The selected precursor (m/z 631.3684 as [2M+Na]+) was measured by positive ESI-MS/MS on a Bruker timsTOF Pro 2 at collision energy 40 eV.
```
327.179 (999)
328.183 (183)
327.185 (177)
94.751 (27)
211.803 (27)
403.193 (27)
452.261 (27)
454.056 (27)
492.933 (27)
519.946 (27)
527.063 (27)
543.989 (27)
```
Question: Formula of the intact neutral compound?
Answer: C16H24N4O2
Question: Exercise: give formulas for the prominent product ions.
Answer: 327.179 C16H24N4NaO2+
